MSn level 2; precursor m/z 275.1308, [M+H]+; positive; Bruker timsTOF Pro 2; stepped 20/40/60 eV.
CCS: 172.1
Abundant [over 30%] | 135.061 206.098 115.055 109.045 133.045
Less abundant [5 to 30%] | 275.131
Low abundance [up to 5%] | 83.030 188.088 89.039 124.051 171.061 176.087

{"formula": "C14H15FN4O", "smiles": "O=C(CCn1ccnn1)NC1CC1c1cccc(F)c1"}
